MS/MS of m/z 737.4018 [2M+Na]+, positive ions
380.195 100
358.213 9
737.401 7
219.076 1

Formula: C20H27N3O3
Smiles: C1CCCC2CN(C(=O)c3cc(NC(C)=O)cc(NC(C)=O)c3)CCC12
Instrument: Bruker timsTOF Pro 2
Collision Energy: 20/40/60 eV combined
Ccs: 269.5
